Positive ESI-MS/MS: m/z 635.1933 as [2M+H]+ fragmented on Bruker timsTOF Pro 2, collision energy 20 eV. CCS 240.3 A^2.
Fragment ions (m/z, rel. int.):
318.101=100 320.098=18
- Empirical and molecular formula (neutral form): C16H16ClN3O2
- Substructures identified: amide; benzene ring; aryl chloride
- Canonical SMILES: NC(=O)c1c[nH]c(C(=O)NCC2(c3cccc(Cl)c3)CC2)c1
